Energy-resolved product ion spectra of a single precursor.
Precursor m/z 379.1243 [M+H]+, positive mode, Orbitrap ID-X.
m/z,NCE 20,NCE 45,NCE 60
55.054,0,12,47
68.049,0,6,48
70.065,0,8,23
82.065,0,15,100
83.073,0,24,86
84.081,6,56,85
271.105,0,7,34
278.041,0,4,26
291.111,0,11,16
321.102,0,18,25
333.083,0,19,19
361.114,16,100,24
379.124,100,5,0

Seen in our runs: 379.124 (C17H17F6N2O+) tops the low-energy scan, 82.065 (C5H8N+) tops the high-energy scan.
Question: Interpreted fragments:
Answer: 361.114 C17H15F6N2+, 333.083 C15H11F6N2+, 84.081 C5H10N+, 83.073 C5H9N+, 82.065 C5H8N+, 70.065 C4H8N+, 68.049 C4H6N+, 55.054 C4H7+
Question: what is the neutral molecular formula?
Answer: C17H16F6N2O
Question: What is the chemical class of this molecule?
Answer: 4-quinolinemethanols
Question: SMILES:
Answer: c1ccc(C(F)(F)F)c2nc(C(F)(F)F)cc(C(O)C3CCCCN3)c12
Question: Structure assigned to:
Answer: mefloquine
